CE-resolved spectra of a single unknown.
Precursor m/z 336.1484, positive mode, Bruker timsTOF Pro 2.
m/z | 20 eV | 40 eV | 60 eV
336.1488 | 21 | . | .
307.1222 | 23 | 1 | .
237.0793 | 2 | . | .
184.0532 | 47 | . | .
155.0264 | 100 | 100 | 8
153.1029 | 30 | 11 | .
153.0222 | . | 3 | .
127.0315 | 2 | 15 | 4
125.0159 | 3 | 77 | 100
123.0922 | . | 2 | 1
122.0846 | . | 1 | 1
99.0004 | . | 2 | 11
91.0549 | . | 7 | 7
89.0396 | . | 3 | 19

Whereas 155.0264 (C8H8ClO+) is the most intense fragment under gentle conditions, 125.0159 (C7H6Cl+) prevails under harsh ones.
Q: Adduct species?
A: [M+H]+
Q: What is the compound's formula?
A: C17H22ClN3O2
Q: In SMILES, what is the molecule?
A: COc1cccc(Cl)c1CNCC1CCOC1c1ccnn1C
